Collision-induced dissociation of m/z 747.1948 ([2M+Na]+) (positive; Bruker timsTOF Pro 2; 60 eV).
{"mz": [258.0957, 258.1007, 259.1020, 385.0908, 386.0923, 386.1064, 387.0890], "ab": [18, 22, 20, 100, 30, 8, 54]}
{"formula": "C18H19ClN2O4"}
